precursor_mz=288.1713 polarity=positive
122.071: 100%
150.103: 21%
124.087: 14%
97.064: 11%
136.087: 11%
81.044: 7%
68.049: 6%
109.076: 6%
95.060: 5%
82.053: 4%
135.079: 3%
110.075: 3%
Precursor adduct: [M+H]+. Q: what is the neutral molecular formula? C16H21N3O2. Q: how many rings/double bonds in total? 8. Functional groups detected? benzene ring. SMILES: CCOc1ccccc1OCc1nnc(C2CCC2)n1C. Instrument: Bruker timsTOF Pro 2. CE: 60 eV. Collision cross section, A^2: 169.2.
